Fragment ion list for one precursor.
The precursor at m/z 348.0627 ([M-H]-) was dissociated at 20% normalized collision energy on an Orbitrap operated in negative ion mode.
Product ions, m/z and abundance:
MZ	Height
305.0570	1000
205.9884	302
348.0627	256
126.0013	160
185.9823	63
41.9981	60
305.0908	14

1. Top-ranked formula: C13H14F3N3O3S
2. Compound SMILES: CC(C)CN1C(=O)NC(NC(=O)c2cccs2)(C(F)(F)F)C1=O
